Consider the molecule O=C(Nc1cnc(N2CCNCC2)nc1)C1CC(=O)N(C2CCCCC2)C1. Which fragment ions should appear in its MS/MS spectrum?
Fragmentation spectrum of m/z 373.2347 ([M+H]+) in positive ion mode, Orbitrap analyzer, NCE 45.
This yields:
s >30%: 191.0926 [C9H11N4O+]; 219.0877 [C10H11N4O2+]; 248.1142 [C11H14N5O2+]; 262.1297 [C12H16N5O2+]
m 5-30%: 83.0854 [C6H11+]; 112.1120 [C7H14N+]; 231.0877 [C11H11N4O2+]; 234.1350 [C11H16N5O+]; 291.1564 [C13H19N6O2+]
w <5%: 55.0542 [C4H7+]; 70.0650 [C4H8N+]; 180.0768; 274.1299 [C13H16N5O2+]
